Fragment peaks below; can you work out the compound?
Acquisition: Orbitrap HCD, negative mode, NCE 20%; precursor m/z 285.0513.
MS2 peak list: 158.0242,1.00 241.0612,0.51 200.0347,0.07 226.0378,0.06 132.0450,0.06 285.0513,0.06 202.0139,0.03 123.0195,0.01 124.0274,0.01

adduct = [M-H]-
formula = C14H10N2O5
smiles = Cc1cc(C(=O)Nc2ccc3oc(C(=O)O)cc3c2)on1
